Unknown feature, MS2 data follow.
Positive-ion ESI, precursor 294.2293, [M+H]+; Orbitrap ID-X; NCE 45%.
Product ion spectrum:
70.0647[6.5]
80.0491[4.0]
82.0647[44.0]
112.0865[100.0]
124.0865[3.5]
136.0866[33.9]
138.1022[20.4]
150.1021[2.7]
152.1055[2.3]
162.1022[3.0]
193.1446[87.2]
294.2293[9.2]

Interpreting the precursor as [M+H]+ gives M = 294.2293 - 1.0073, i.e. 293.2220 Da.
4 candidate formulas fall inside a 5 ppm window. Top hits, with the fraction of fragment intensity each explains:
C15H27N5O +1.6 ppm, 100%
C12H28FN5O2 -2.3 ppm, 2%
C13H32N3O2P -4.1 ppm, 2%
C14H32ClN3O -4.7 ppm, 0%
Result: C15H27N5O explains the most MS/MS signal at +1.6 ppm, RDBE 5.
Proposed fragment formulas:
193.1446 C10H17N4+, loss of C5H11NO
138.1022 C7H12N3+, loss of C8H16N2O
136.0866 C7H10N3+, loss of C8H18N2O
112.0865 C5H10N3+, loss of C10H18N2O
82.0647 C5H8N+, loss of C10H20N4O
Give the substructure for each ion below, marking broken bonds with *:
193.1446 *CN1CCN(c2nccn2CC)CC1
112.0865 *N(*)c1nccn1CC
Our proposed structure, CCN(CC)C(=O)CN1CCN(c2nccn2CC)CC1, matches the formula C15H27N5O.
